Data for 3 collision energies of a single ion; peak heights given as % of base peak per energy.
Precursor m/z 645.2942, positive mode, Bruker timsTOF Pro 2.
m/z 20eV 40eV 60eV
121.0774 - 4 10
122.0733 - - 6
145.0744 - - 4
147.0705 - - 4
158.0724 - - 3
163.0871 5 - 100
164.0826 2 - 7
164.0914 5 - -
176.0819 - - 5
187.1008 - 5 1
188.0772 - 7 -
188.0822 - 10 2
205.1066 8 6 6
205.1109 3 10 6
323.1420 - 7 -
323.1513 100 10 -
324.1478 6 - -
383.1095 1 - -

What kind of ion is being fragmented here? [2M+H]+. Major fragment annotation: 323.1513 C18H19N4O2+; 188.0822 C10H10N3O+. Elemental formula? C18H18N4O2. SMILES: CC(=O)Nc1cccc(NCc2noc(Cc3ccccc3)n2)c1.
